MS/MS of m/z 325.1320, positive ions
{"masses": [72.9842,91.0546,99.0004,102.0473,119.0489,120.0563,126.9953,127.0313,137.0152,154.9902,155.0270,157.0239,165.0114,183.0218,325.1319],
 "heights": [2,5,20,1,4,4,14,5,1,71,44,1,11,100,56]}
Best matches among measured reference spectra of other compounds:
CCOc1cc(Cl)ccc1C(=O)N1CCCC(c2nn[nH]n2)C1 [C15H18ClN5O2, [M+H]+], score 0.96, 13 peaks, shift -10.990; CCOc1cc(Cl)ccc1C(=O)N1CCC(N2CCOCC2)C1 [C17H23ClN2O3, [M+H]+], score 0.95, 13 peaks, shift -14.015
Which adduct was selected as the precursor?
[M+H]+
Neutral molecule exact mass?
324.1241
Chemical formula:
C16H21ClN2O3
Compound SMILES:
CCOc1cc(Cl)ccc1C(=O)N1CC2OCCN(C)C2C1
Assigned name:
(4aS,7aR)-6-(4-chloro-2-ethoxybenzoyl)-4-methyl-octahydropyrrolo[3,4-b][1,4]oxazine
Instrument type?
Bruker timsTOF Pro 2
Which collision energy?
20/40/60 eV combined
Collision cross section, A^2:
203.0
